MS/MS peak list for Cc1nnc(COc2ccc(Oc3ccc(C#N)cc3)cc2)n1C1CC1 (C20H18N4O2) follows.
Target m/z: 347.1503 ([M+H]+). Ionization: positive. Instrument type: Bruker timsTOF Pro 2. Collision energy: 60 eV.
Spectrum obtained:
mz,intensity,formula
78.034,6,
81.045,12,C4H5N2+
95.061,9,
96.056,3,C4H6N3+
97.064,8,C6H9O+
110.072,8,C5H8N3+
121.064,2,
122.072,100,C6H8N3+
136.088,65,C7H10N3+
CCS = 198.1
